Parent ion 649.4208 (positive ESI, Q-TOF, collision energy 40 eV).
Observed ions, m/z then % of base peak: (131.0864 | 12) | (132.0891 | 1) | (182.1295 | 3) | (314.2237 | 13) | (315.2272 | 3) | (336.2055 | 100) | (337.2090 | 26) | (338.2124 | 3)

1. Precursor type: [2M+Na]+
2. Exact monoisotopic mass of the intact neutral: 313.2154
3. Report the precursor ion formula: C38H54N6NaO2+
4. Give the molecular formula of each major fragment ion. 336.2055 C19H27N3NaO+, 131.0864 C10H11+
5. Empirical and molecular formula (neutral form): C19H27N3O
6. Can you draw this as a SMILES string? CN1CCC2(CCN(C(=O)NCc3ccc(C4CC4)cc3)C2)C1
